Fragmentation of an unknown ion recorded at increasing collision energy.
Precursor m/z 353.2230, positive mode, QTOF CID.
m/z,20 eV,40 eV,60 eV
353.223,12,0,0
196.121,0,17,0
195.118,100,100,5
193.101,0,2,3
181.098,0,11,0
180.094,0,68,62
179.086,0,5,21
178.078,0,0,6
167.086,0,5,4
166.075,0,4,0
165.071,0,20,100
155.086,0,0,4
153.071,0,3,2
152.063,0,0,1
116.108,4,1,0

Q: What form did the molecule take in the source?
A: [M+H]+
Q: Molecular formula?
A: C22H28N2O2
Q: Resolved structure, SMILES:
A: Cc1cccc(C(NC(=O)N2CCC(CO)CC2)c2cccc(C)c2)c1
